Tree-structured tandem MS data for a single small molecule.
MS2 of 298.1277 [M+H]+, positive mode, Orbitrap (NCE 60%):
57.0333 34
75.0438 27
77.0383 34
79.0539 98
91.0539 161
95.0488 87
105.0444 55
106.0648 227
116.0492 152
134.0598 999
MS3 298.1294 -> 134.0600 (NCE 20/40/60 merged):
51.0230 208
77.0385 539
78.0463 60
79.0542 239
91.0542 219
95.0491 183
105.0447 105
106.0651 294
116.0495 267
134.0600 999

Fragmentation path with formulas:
C14H20NO6+ -(C6H12O5)-> C8H8NO+
Anyone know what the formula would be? C14H19NO6
Class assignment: Carbohydrates and carbohydrate conjugates
Q: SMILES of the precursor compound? CNc1ccccc1C(=O)OC1OC(C)C(O)C(O)C1O
Exam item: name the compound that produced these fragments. (3,4,5-trihydroxy-6-methyloxan-2-yl) 2-(methylamino)benzoate
